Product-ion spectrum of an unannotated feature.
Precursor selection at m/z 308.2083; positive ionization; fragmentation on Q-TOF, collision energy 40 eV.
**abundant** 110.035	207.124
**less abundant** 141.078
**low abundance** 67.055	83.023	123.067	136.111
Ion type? [M+H]+
What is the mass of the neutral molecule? 307.2008
Give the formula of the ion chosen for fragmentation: C15H26N5O2+
Fragmentation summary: 207.124 C10H15N4O+; 141.078 C5H9N4O+; 123.067 C5H7N4+; 110.035 C4H4N3O+; 67.055 C5H7+
Formula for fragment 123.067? C5H7N4+
Fragment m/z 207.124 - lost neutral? C5H11NO
Which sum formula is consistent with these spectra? C15H25N5O2
Number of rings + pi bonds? 6
Substructures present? amide; methoxy; tertiary amine; pyrrolidine
Output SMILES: COC1CCN(C2CCCC2N(C)C(=O)c2cnn(C)n2)C1
